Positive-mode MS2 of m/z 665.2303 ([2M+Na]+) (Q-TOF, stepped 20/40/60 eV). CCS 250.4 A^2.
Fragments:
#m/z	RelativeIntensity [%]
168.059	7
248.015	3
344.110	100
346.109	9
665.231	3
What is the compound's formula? C17H20FNO2S
Assign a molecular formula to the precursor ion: C34H40F2N2NaO4S2+
